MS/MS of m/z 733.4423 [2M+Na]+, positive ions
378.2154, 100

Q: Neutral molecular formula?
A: C21H29N3O2
Q: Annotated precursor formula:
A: C42H58N6NaO4+
Q: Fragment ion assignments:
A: 378.2154 C21H29N3NaO2+
Q: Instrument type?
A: Bruker timsTOF Pro 2
Q: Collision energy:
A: 40 eV
Q: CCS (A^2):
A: 271.6
